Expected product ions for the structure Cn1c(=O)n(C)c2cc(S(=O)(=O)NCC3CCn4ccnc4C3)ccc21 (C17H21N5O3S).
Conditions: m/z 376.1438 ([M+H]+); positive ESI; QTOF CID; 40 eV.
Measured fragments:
M (5-30%): 121.076 [C7H9N2+]; 225.032 [C9H9N2O3S+]
S (30-100%): 161.071 [C9H9N2O+]; 177.066; 376.143 [C17H22N5O3S+]
Collision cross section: 189.9
